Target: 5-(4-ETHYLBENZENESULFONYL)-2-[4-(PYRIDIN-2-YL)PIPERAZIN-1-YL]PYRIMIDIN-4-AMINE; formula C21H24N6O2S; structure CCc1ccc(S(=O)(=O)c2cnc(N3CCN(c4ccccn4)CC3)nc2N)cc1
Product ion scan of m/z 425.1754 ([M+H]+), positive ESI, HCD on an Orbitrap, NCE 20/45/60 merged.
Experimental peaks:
(96.0439 5%), (121.0755 58%) "C7H9N2+", (123.0660 5%) "C5H7N4+", (135.0660 16%) "C6H7N4+", (136.0739 15%) "C6H8N4+", (137.0818 16%) "C6H9N4+",
(145.0756 7%) "C9H9N2+", (146.0835 9%) "C9H10N2+", (147.0912 7%) "C9H11N2+", (151.0610 4%), (152.0688 3%), (161.0817 6%) "C8H9N4+",
(162.0896 7%) "C8H10N4+", (290.0834 4%) "C13H14N4O2S+", (305.1068 70%) "C14H17N4O2S+", (425.1752 100%) "C21H25N6O2S+"
